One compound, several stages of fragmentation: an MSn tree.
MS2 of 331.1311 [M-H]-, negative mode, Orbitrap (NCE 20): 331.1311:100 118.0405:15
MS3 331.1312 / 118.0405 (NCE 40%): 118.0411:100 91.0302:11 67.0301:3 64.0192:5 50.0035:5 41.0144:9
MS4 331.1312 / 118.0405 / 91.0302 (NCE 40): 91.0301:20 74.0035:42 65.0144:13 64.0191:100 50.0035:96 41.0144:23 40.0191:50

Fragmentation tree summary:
C18H15N6O-, minus C12H11N3O gives C6H4N3-, minus CHN gives C5H3N2-
Which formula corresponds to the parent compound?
C18H16N6O
Elucidated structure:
Cc1cc(C)n(-c2ccc(NC(=O)c3[nH]nc4ncccc34)cc2)n1
